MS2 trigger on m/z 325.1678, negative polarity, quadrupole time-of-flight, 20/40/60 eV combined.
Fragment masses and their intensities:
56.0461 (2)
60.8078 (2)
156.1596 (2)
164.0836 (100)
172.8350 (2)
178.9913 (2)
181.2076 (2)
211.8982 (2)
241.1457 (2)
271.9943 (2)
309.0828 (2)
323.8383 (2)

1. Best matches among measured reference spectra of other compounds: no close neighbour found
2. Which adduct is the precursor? [M-H]-
3. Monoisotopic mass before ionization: 326.1743
4. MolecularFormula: C18H22N4O2
5. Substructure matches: amide; urea; benzene ring; pyridine
6. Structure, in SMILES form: CN(C)C(=O)c1cc(NC(=O)NC(C)(C)c2ccccc2)ccn1
